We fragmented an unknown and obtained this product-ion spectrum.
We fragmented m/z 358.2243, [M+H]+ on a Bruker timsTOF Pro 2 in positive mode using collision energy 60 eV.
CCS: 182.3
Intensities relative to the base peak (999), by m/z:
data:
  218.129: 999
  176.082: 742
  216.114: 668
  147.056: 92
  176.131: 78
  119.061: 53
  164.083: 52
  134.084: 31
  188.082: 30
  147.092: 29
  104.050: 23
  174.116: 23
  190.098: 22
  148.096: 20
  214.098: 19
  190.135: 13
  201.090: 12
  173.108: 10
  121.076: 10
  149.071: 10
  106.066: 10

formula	C19H27N5O2
smiles	C1N(C(=O)NCc2cc(C)nc(N3CCCC3)c2)CCC12CNC(=O)C2
